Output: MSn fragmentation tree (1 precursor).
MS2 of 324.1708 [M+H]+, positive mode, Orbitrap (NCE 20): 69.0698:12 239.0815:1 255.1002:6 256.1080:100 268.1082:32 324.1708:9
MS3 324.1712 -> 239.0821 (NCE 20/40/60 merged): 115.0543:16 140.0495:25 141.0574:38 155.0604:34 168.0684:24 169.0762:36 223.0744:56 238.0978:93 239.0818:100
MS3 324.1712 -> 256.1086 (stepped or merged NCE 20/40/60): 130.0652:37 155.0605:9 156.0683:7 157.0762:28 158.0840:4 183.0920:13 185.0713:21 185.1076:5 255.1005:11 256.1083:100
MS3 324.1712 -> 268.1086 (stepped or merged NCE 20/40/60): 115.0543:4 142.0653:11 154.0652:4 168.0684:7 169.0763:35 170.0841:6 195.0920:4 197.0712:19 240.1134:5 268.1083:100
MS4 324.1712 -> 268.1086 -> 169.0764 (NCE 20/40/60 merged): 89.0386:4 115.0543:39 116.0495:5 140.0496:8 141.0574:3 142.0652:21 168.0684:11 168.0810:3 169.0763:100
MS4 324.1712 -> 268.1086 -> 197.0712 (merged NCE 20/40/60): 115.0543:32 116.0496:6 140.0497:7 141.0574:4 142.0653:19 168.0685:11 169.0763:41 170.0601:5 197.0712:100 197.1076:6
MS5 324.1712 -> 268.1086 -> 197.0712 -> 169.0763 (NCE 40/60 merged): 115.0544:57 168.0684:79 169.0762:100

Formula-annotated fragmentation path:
C19H22N3O2+ -(C5H11N)-> C14H11N2O2+
C19H22N3O2+ -(C5H8)-> C14H14N3O2+
C19H22N3O2+ -(C4H8)-> C15H14N3O2+ -(C4H5NO2)-> C11H9N2+
{"formula": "C19H21N3O2", "smiles": "C=CC(C)(C)c1[nH]c2ccccc2c1C=C1NC(=O)C(C)NC1=O", "name": "neoechinulin A"}
